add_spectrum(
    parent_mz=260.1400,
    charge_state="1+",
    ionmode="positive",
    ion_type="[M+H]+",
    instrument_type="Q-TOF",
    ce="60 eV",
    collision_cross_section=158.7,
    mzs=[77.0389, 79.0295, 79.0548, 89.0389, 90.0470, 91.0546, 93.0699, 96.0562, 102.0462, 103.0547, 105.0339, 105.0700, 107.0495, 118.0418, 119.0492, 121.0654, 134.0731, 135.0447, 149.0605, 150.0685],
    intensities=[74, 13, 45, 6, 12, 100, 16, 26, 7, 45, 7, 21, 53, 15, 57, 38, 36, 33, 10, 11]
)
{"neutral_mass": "259.1321", "precursor_ion": "C14H18N3O2+", "fragments": "119.0492 C8H7O+; 91.0546 C7H7+; 77.0389 C6H5+", "formula": "C14H17N3O2", "smiles": "c1cc(OC)c(OC)cc1C(C)Nc1ncccn1"}
